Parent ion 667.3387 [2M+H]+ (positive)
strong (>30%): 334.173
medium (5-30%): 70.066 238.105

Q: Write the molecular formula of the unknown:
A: C18H21F2N3O
Q: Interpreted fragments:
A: 334.173 C18H22F2N3O+, 70.066 C4H8N+
Q: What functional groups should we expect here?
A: amide; benzene ring; pyrrolidine; pyrazole; aryl fluoride
Q: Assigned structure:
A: Cc1cc(F)c(CC(=O)N2CCCC2c2c(C)n[nH]c2C)cc1F
Q: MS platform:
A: Bruker timsTOF Pro 2
Q: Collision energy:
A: 40 eV
Q: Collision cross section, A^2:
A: 242.5
